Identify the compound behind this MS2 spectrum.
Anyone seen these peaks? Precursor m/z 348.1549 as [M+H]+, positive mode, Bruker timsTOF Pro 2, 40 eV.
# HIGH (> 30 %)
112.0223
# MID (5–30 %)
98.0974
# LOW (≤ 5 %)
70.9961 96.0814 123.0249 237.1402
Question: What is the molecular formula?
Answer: C18H22FN3OS
Question: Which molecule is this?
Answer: 2-fluoro-N-{3-methyl-1-[(2-methyl-1,3-thiazol-5-yl)methyl]piperidin-4-yl}benzamide
Question: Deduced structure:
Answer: Cc1ncc(CN2CCC(NC(=O)c3ccccc3F)C(C)C2)s1
